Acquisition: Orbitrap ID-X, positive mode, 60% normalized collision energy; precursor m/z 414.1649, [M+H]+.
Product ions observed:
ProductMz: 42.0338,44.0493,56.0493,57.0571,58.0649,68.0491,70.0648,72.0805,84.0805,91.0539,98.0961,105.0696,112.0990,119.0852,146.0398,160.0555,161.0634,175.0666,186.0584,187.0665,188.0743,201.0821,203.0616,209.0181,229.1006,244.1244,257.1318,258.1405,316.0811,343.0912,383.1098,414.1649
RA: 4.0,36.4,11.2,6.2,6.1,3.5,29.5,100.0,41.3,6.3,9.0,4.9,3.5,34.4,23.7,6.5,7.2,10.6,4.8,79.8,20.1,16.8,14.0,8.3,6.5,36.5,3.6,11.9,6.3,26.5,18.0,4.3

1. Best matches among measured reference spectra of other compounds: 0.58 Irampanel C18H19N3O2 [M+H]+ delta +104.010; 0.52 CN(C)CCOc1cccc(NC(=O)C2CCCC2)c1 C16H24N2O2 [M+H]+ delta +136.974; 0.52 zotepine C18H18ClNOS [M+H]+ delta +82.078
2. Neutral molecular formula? C22H24FN3O2S
3. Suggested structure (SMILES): CCN1CCN(c2c(S(=O)(=O)c3ccc(C)cc3)cnc3ccc(F)cc23)CC1
